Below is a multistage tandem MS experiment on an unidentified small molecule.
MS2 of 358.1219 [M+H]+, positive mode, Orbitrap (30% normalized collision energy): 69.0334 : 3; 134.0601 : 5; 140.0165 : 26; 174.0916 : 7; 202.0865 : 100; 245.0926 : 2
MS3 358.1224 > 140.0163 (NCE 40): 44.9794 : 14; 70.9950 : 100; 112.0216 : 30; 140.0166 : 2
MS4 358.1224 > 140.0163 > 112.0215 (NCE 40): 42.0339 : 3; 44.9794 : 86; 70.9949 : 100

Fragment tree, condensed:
C18H20N3O3S+ -(C12H14N2O2)-> C6H6NOS+ -(CO)-> C5H6NS+
Q: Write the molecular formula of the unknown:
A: C18H19N3O3S
Q: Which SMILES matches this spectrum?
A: COc1ccc(-c2nc(CCNC(=O)c3sc(C)nc3C)co2)cc1
